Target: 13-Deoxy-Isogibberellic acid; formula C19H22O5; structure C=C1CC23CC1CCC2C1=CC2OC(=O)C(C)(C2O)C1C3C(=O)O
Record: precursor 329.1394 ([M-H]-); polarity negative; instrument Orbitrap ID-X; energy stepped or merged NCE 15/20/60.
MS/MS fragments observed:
<peaks>
pico m/z 155.086, int. 21
pico m/z 193.102, int. 7
pico m/z 221.133, int. 40
pico m/z 223.148, int. 100
pico m/z 225.128, int. 4
pico m/z 229.159, int. 4
pico m/z 237.127, int. 56
pico m/z 253.122, int. 3
pico m/z 255.138, int. 4
pico m/z 257.153, int. 10
pico m/z 267.138, int. 92
pico m/z 329.137, int. 46
</peaks>
